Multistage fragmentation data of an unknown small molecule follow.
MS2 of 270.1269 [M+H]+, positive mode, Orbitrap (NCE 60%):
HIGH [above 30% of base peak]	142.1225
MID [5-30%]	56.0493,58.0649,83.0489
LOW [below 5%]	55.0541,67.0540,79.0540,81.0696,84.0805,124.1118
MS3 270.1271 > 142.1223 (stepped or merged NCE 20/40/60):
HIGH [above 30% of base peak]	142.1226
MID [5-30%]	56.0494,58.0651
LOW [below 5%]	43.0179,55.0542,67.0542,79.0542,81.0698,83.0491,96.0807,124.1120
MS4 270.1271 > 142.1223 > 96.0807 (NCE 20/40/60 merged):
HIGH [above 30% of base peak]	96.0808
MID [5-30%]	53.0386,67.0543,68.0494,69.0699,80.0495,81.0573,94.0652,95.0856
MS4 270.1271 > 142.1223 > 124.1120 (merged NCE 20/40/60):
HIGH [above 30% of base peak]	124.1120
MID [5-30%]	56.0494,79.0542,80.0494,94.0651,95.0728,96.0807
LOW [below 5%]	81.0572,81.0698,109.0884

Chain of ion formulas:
C12H20N3O2S+ -(C4H4N2OS)-> C8H16NO+ -(C2H6O)-> C6H10N+
C12H20N3O2S+ -(C4H4N2OS)-> C8H16NO+ -(H2O)-> C8H14N+
1. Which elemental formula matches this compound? C12H19N3O2S
2. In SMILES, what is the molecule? CC(C(=O)Nc1nccs1)N1CCC(CO)CC1
